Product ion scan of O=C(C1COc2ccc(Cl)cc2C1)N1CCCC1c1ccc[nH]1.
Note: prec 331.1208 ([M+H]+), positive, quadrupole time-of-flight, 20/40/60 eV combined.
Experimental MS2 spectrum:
(70.0661 | 81) "C4H8N+"
(77.0395 | 12) "C6H5+"
(80.0504 | 19) "C5H6N+"
(93.0704 | 14) "C7H9+"
(103.0548 | 30) "C8H7+"
(120.0814 | 100) "C8H10N+"
(167.0267 | 13) "C9H8ClO+"
(264.0793 | 31) "C14H15ClNO2+"
CCS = 175.6
